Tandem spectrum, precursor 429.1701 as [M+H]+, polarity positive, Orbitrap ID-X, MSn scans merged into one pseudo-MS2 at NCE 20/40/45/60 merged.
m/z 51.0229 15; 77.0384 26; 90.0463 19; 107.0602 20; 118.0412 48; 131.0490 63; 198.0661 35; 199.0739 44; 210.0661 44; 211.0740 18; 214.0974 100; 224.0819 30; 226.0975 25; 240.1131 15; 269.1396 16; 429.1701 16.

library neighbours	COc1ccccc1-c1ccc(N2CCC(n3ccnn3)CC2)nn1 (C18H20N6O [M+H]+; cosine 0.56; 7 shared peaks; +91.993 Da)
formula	C20H24N6O3S
precursor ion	C20H25N6O3S+
fragments	269.1396 C15H17N4O+, 226.0975 C13H12N3O+, 224.0819 C13H10N3O+, 214.0974 C12H12N3O+, 210.0661 C12H8N3O+, 198.0661 C11H8N3O+, 90.0463 C7H6+, 77.0384 C6H5+
smiles	COc1ccccc1-c1ccc(N2CC(N(C)S(=O)(=O)c3c(C)n[nH]c3C)C2)nn1
